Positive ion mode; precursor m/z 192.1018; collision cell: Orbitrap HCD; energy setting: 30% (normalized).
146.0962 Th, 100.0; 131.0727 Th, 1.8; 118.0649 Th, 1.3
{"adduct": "[M+H]+", "candidate_formulas": "C11H13NO2 (-0.6 ppm), C6H14ClN5 (+3.9 ppm)", "formula": "C11H13NO2", "rdbe": "6", "smiles": "CC1CC(C(=O)O)c2ccccc2N1"}
